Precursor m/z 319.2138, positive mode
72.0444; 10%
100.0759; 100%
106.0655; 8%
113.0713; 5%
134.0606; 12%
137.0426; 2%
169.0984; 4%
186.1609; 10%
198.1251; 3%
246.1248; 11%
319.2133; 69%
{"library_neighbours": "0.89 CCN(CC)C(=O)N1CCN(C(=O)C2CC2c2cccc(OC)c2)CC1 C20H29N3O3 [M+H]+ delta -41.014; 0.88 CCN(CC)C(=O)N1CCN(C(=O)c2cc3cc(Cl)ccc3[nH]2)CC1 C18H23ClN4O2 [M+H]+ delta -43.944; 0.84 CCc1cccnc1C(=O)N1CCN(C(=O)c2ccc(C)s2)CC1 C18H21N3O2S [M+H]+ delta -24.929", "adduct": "[M+H]+", "candidate_formulas": "C17H26N4O2 (+3.0 ppm), C14H27F5N2 (-9.2 ppm), C22H26N2 (-9.7 ppm); 14 CHNOPSFCl formulas within 10 ppm", "formula": "C17H26N4O2", "smiles": "CCN(CC)C(=O)N1CCN(C(=O)C(C)c2cccnc2)CC1", "instrument": "Bruker timsTOF Pro 2", "collision_energy": "20 eV", "ccs": "172.3"}
